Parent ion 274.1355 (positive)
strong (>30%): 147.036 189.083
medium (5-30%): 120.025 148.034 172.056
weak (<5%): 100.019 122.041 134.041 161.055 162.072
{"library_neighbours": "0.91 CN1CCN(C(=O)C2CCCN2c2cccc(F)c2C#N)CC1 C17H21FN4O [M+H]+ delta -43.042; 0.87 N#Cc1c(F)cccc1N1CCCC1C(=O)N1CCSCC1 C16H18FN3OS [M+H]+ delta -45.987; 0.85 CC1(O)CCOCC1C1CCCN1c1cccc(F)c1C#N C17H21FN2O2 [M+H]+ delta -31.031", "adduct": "[M+H]+", "neutral_mass": "273.1277", "formula": "C15H16FN3O", "rdbe": "9", "smiles": "N#Cc1cc(F)ccc1N1CCCC1C(=O)NC1CC1", "name": "1-(2-cyano-4-fluorophenyl)-N-cyclopropylpyrrolidine-2-carboxamide", "instrument": "Bruker timsTOF Pro 2", "collision_energy": "stepped 20/40/60 eV", "ccs": "163.0"}
